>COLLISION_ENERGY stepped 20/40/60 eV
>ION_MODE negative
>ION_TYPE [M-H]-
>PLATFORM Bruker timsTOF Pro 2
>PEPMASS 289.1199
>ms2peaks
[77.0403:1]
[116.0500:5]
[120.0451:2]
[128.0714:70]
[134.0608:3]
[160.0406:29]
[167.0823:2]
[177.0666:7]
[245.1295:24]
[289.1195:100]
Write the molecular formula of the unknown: C15H18N2O4. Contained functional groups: carboxylic acid; amide; benzene ring; piperidine. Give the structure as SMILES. C(NC(=O)c1ccccc1)C(=O)N1CCC(C(=O)O)CC1.
